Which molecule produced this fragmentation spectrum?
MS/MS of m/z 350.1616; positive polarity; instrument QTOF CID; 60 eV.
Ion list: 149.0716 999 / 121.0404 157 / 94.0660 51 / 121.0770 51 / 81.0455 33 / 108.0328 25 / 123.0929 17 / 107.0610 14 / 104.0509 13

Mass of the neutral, [M+H]+ basis: 350.1616 - 1.0073 = 349.1543 Da
Taking C19H19N5O2 from the 54 candidates at 10 ppm (+1.3 ppm error, RDBE 13).
Subformula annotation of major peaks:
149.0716 C8H9N2O+, loss of C11H11N3O
121.0770 C7H9N2+, loss of C12H11N3O2
121.0404 C6H5N2O+, loss of C13H15N3O
94.0660 C6H8N+, loss of C13H12N4O2
81.0455 C4H5N2+, loss of C15H15N3O2
Q: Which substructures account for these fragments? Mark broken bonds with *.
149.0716 *C(=O)c1cnn2c1CCCC2
121.0770 *c1cnn2c1CCCC2
94.0660 *Nc1cccc(*)c1
Final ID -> O=C(Nc1cccc(-c2noc(C3CC3)n2)c1)c1cnn2c1CCCC2 | C19H19N5O2
